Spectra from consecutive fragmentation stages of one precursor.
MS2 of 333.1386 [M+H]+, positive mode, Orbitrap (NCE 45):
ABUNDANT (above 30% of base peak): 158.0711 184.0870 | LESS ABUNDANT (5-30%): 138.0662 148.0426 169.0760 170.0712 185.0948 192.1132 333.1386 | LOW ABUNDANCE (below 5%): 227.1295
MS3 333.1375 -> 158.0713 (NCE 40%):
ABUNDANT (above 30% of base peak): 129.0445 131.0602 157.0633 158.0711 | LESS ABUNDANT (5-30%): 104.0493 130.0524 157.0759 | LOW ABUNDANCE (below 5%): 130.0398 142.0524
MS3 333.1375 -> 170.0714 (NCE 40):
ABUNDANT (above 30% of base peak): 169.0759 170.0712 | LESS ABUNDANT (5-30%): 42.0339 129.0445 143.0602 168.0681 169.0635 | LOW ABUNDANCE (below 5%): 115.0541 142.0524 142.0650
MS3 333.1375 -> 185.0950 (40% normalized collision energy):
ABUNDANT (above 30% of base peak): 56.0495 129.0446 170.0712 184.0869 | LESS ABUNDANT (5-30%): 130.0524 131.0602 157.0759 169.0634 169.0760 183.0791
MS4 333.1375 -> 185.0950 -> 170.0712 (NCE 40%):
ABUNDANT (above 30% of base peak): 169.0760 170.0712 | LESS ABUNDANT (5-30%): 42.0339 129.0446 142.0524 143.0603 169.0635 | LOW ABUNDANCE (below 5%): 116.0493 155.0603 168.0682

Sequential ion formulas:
C16H21N4O2S+ -(C7H13NO2S)-> C9H8N3+
C16H21N4O2S+ -(C6H13NO2S)-> C10H8N3+
C16H21N4O2S+ -(C5H10NO2S)-> C11H11N3+ -(CH3)-> C10H8N3+
Question: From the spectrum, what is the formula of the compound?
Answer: C16H20N4O2S
Question: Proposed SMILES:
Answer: CN(CC1CN(c2ncnc3ccccc23)C1)S(=O)(=O)C1CC1
